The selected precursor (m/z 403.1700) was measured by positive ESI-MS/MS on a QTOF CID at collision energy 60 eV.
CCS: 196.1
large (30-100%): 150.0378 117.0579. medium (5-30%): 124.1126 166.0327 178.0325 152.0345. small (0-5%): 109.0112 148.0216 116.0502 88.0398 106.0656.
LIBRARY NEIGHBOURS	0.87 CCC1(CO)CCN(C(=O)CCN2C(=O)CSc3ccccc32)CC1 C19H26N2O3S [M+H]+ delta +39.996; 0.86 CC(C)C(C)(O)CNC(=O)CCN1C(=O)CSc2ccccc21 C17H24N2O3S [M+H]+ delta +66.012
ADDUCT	[M+H]+
FORMULA	C21H26N2O4S
FRAGMENTS	178.0325 C9H8NOS+; 166.0327 C8H8NOS+; 150.0378 C8H8NS+; 124.1126 C8H14N+; 117.0579 C8H7N+
SMILES	COC(=O)C1CC2CCCCC2N1C(=O)CCN1C(=O)CSc2ccccc21
